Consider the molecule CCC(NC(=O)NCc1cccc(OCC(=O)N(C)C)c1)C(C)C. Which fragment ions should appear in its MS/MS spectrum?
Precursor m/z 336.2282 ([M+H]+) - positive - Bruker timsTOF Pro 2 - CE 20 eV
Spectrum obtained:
m/z	интенсивность
102.128	2.9
121.065	6.8
164.108	5.9
192.102	100.0
209.129	36.6
CCS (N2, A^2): 176.8
